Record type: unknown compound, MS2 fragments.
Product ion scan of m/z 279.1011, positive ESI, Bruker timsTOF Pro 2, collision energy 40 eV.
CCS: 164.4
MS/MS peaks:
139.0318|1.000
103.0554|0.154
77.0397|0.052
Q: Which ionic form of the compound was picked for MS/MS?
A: [M+H]+
Q: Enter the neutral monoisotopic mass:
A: 278.0934
Q: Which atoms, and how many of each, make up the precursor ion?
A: C13H16ClN4O+
Q: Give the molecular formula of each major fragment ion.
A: 139.0318 C8H8Cl+; 103.0554 C8H7+; 77.0397 C6H5+
Q: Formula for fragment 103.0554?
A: C8H7+
Q: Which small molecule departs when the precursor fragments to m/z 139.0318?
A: C5H8N4O
Q: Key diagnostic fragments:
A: 77.0397 = phenyl
Q: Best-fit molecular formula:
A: C13H15ClN4O
Q: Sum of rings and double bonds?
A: 8
Q: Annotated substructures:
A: amide, benzene ring, aryl chloride
Q: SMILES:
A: Cc1cc(Cl)ccc1Cn1cc(C(=O)N(C)C)nn1
